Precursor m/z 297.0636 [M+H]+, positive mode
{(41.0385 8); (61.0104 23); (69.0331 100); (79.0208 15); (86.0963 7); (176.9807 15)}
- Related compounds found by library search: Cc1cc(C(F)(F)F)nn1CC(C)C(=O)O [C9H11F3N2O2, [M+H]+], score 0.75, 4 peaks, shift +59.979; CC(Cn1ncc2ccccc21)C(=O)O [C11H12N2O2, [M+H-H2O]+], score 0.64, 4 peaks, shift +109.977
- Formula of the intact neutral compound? C13H13ClN2O4
- Main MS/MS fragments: 69.0331 C4H5O+; 41.0385 C3H5+
- Structure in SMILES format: c1(Cl)ccc(NC(=O)CNC(=O)C2CC2)cc1C(=O)O
- MS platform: Orbitrap ID-X
- CE: NCE 60
